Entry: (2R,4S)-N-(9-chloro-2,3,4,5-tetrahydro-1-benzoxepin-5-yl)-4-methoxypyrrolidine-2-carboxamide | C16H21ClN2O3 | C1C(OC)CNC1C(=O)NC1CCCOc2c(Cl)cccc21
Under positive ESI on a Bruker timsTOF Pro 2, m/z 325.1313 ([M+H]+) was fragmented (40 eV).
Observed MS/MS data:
          ProductMz  Relative intensity                 ion
-----------------------------------------------------------
            68.0498                   5              C4H6N+
           100.0762                  36            C5H10NO+
           115.0548                   3               C9H7+
           117.0704                  14               C9H9+
           125.0157                  24             C7H6Cl+
           127.0549                   3              C10H7+
           131.0499                   7              C9H7O+
           141.0109                  10            C7H6ClO+
           145.0657                  37             C10H9O+
           145.0980                   2          C6H13N2O2+
           146.0731                 100
           153.0469                   6            C9H10Cl+
           181.0423                  64          C10H10ClO+
